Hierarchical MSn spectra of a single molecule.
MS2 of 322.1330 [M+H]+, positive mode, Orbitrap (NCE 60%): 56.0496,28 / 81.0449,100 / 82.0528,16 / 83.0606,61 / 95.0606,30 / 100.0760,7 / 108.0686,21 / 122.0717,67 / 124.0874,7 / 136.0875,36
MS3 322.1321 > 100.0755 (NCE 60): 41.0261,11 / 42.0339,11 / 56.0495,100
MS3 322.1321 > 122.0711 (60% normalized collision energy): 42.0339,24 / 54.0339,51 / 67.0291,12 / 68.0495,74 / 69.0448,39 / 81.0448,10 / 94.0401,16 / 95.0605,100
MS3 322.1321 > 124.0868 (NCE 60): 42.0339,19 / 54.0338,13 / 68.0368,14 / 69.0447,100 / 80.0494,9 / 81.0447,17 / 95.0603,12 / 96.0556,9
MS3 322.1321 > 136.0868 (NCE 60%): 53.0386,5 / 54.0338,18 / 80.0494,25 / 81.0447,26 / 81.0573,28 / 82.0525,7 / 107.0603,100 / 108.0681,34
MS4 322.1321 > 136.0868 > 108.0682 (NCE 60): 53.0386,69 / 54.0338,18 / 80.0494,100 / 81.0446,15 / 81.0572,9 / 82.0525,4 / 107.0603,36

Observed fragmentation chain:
C16H21ClN3O2+ -(C11H11ClN2O)-> C5H10NO+
C16H21ClN3O2+ -(C10H13ClO2)-> C6H8N3+
C16H21ClN3O2+ -(C10H11ClO2)-> C6H10N3+
C16H21ClN3O2+ -(C9H11ClO2)-> C7H10N3+ -(CH2N)-> C6H8N2+
{"formula": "C16H20ClN3O2", "smiles": "Cc1ccc(Cl)c(OCC(O)CN2CCn3cncc3C2)c1"}
